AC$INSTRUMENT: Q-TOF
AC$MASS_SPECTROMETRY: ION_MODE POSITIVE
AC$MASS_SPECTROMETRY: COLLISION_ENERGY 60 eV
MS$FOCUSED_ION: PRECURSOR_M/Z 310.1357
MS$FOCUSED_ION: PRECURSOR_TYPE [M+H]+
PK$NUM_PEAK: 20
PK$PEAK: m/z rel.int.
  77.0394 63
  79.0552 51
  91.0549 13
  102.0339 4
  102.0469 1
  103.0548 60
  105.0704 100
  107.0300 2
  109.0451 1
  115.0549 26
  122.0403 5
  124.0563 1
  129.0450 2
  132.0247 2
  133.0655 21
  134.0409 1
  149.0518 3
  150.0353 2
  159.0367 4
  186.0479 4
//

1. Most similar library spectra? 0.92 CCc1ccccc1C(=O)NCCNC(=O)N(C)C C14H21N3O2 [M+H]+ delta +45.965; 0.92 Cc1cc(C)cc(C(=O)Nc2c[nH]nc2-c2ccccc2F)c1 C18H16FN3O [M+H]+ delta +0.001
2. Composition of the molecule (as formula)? C18H16FN3O
3. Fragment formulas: 186.0479 C10H5FN3+; 159.0367 C9H4FN2+; 133.0655 C9H9O+; 105.0704 C8H9+; 102.0339 C7H4N+
4. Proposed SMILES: CCc1ccccc1C(=O)Nc1c[nH]nc1-c1ccccc1F
5. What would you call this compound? 2-ethyl-N-[3-(2-fluorophenyl)-1H-pyrazol-4-yl]benzamide
